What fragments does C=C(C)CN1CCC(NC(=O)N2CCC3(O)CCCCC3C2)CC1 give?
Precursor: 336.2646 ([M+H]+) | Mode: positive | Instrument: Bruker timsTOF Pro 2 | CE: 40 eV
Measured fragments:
82.065 : 0.026
84.081 : 0.031
88.040 : 0.034
93.070 : 0.030
95.086 : 0.040
109.102 : 0.040
121.102 : 0.063
125.071 : 0.168
136.113 : 0.029
138.128 : 0.385
181.134 : 1.000
182.118 : 0.092
265.192 : 0.029
336.264 : 0.027
CCS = 185.1
